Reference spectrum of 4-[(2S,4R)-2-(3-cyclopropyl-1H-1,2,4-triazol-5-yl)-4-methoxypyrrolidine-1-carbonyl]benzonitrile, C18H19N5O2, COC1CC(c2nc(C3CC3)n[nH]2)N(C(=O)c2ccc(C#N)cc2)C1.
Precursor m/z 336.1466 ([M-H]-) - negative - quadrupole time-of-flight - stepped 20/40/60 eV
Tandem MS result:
<102.035, 13.1> <127.030, 26.7> <134.072, 2.4> <145.041, 31.3> <146.072, 29.7> <158.072, 4.3> <173.083, 4.3> <190.099, 7.9>
<201.078, 2.3> <304.121, 96.8> <321.124, 2.0> <336.147, 100.0>
